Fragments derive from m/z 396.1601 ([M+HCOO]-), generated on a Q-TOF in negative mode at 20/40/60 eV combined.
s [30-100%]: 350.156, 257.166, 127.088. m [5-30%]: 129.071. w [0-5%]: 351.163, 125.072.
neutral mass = 351.1617
formula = C17H25N3O3S
fragments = 351.163 C17H25N3O3S-; 350.156 C17H24N3O3S-; 257.166 C16H21N2O-; 129.071 C10H9-; 127.088 C6H11N2O-; 125.072 C6H9N2O-
smiles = C1CN(S(=O)(=O)NC)CCC1C(=O)NC1CCc2cc(C)ccc21
name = N-(5-methyl-2,3-dihydro-1H-inden-1-yl)-1-(methylsulfamoyl)piperidine-4-carboxamide
